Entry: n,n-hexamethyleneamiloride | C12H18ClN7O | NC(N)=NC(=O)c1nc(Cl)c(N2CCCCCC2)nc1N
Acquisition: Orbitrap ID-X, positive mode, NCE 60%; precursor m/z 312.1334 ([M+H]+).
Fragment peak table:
55.054 4 C4H7+
79.054 3 C6H7+
115.006 2
129.021 100
147.092 6
148.099 2
155.037 2
183.068 59
253.085 9 C11H14ClN4O+
271.096 8
